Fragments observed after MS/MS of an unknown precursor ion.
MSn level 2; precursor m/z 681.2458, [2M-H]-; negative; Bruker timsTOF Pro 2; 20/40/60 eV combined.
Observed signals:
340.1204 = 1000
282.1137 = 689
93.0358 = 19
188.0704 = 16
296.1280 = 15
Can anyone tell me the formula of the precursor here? C38H37N2O10-. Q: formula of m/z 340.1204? C19H18NO5-. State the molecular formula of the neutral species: C19H19NO5. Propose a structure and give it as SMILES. O=C(O)COc1cccc(C(=O)N2CCC(Oc3ccccc3)C2)c1.
